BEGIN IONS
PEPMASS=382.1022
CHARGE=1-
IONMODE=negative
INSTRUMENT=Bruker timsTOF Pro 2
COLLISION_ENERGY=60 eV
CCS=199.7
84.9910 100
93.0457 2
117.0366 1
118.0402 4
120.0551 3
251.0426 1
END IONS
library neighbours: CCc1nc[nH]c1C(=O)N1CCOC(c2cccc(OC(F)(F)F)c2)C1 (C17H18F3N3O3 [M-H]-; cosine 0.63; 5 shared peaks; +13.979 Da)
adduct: [M-H]-
formula: C17H16F3N3O4
groups: carboxylic acid; tertiary amine; benzene ring; morpholine; trifluoromethyl
smiles: O=C(O)c1cnc(CN2CCOC(c3cccc(OC(F)(F)F)c3)C2)cn1
